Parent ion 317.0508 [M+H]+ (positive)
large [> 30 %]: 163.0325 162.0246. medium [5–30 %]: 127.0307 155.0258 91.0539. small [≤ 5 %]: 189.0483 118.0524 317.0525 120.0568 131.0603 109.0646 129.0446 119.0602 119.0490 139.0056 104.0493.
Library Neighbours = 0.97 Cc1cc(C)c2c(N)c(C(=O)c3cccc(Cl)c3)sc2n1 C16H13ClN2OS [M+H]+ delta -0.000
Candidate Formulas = C16H13ClN2OS (-0.6 ppm), C11H10F2N4O3S (-2.0 ppm), C18H14Cl2O (+4.3 ppm); 36 CHNOPSFCl formulas within 5 ppm
Formula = C16H13ClN2OS
Precursor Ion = C16H14ClN2OS+
Fragments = 189.0483 C10H9N2S+, 163.0325 C8H7N2S+, 162.0246 C8H6N2S+, 155.0258 C8H8ClO+, 127.0307 C7H8Cl+, 91.0539 C7H7+
Groups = thioether; benzene ring; pyrimidine; aryl chloride
Smiles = Clc1ccc(OCCSc2ncnc3ccccc23)cc1
Instrument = Orbitrap ID-X
Collision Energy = NCE 45%
